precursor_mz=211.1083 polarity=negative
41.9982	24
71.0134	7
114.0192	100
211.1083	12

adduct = [M-H]-
neutral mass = 212.1161
formula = C10H16N2O3
precursor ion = C10H15N2O3-
fragments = 114.0192 C4H4NO3-, 71.0134 C3H3O2-, 41.9982 CNO-
rdbe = 4
smiles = CC(NC(=O)N1CC2CCC1C2)C(=O)O
instrument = Orbitrap ID-X
collision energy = NCE 20/30/60 merged
